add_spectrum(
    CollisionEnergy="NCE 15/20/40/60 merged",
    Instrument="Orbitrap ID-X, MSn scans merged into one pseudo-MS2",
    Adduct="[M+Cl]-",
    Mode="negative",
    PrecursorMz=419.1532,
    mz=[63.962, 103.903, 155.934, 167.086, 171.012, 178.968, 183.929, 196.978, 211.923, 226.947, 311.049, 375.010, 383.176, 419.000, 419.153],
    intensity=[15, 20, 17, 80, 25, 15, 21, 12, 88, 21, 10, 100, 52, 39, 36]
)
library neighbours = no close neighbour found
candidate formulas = C25H24N2O2 (+0.1 ppm), C23H29O3P (-4.2 ppm), C9H24F4N8O4 (-4.9 ppm); 43 CHNOPSFCl formulas within 5 ppm
formula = C25H24N2O2
fragments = 383.176 C25H23N2O2-, 167.086 C13H11-
neutral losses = ClH (hydrogen chloride) to 383.176
smiles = CC(=O)N1CCCc2cc(NC(=O)Cc3ccc(-c4ccccc4)cc3)ccc21
